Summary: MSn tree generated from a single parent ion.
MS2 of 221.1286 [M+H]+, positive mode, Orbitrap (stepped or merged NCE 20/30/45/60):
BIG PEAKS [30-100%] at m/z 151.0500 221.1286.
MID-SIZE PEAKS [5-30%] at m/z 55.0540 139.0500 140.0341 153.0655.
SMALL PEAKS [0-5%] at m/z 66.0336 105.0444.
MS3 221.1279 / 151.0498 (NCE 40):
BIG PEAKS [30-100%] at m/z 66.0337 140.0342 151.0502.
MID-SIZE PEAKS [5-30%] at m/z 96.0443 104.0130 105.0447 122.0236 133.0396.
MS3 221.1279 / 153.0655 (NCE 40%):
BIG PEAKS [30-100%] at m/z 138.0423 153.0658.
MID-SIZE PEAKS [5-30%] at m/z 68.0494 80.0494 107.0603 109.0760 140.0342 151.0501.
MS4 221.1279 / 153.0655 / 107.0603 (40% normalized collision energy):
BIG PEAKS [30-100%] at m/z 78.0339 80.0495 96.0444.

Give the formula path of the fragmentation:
C12H17N2O2+, minus C5H10 gives C7H7N2O2+
C12H17N2O2+, minus C5H8 gives C7H9N2O2+, minus CH2O2 gives C6H7N2+
- So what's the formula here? C12H16N2O2
- Predicted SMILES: CCC1CCCN1c1cc(C(=O)O)ccn1
